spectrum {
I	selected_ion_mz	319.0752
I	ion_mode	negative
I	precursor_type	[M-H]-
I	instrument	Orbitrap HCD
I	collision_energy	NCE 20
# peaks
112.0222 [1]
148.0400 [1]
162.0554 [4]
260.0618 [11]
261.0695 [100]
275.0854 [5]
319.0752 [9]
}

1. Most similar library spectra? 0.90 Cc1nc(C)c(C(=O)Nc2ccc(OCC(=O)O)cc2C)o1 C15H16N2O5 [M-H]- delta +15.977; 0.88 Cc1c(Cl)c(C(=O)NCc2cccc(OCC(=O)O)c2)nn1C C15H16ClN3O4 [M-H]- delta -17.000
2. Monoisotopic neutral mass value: 320.0831
3. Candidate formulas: C13H18F2N2OS2 (-1.2 ppm), C15H16N2O4S (-1.9 ppm), C16H17FN2S2 (+2.4 ppm), C10H19F3N2O2S2 (-4.8 ppm); 41 CHNOPSFCl formulas within 5 ppm
4. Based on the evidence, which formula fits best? C15H16N2O4S
5. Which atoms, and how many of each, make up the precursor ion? C15H15N2O4S-
6. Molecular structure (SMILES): Cc1nc(C)c(C(=O)Nc2ccc(OCC(=O)O)cc2C)s1
